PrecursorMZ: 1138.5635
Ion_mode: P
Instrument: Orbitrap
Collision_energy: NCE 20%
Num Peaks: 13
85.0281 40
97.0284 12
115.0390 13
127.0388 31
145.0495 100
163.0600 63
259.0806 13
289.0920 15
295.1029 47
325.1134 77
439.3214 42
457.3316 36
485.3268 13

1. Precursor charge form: [M+NH4]+
2. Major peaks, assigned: 259.0806 C11H15O7+; 163.0600 C6H11O5+; 145.0495 C6H9O4+; 127.0388 C6H7O3+; 115.0390 C5H7O3+; 97.0284 C5H5O2+; 85.0281 C4H5O2+
3. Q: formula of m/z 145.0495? C6H9O4+
4. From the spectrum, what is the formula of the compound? C53H84O25
5. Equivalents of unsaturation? 12
6. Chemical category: Prenol lipids / Terpene glycosides
7. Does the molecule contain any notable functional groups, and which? carboxylic acid; ester; alcohol; glycoside
8. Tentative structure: CC1(C)CCC2(C(=O)OC3OC(COC4OC(CO)C(O)C(O)C4O)C(O)C(OC4OC(CO)C(O)C(O)C4O)C3O)C(O)CC3(C)C(=CCC4C5(C)CCC(OC6OCC(O)C(O)C6O)C(C)(C(=O)O)C5CCC43C)C2C1
9. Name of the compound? Saponarioside G
10. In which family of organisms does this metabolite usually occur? Caryophyllaceae
